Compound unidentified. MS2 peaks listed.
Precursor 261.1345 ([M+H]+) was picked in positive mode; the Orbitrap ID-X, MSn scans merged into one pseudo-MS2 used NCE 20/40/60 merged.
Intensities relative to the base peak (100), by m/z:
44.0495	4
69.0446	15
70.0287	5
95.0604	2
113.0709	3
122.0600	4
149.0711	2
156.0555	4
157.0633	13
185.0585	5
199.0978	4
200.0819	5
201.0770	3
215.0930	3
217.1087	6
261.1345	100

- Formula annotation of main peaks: 217.1087 C11H13N4O+; 200.0819 C11H10N3O+; 157.0633 C9H7N3+; 156.0555 C9H6N3+; 44.0495 C2H6N+
- Assign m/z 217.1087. C11H13N4O+
- Assign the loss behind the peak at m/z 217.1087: C2H4O
- Provide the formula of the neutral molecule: C13H16N4O2
- Proposed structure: COc1ccc(Nc2nccc(NCCO)n2)cc1
- What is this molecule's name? Cardiogenol C
